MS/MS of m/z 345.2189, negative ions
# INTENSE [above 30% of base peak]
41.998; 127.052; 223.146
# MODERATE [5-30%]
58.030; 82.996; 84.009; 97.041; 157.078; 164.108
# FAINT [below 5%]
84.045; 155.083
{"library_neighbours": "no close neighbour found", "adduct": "[M-H]-", "candidate_formulas": "C20H30N2O3 (+1.5 ppm), C17H31FN2O4 (-1.8 ppm), C19H35ClO3 (-3.7 ppm); 9 CHNOPSFCl formulas within 5 ppm", "formula": "C20H30N2O3", "smiles": "O=C(NC1COCC1NC(=O)C1CCC=CCC1)C1CCC=CCC1", "instrument": "Orbitrap ID-X", "collision_energy": "NCE 60"}
